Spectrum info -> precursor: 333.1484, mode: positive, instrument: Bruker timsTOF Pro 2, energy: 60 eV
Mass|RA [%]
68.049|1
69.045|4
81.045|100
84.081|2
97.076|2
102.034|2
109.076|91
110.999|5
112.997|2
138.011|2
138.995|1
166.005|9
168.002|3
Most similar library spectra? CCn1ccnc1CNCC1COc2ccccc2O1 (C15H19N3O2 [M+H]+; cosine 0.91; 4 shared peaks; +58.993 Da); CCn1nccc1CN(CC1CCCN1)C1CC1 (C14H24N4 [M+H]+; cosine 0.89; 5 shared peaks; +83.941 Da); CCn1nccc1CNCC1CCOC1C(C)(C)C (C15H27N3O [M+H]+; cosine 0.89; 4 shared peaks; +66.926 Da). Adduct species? [M+H]+. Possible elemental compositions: C11H25FN2O6S (-1.8 ppm), C17H21ClN4O (+2.2 ppm), C18H16N6O (+7.7 ppm), C12H23F3N2O3S (+9.0 ppm), C18H24N2S2 (+9.1 ppm); 58 CHNOPSFCl formulas within 10 ppm. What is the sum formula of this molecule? C17H21ClN4O. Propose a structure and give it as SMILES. CCn1ccnc1CNc1ccc(Cl)cc1C(=O)N1CCCC1.
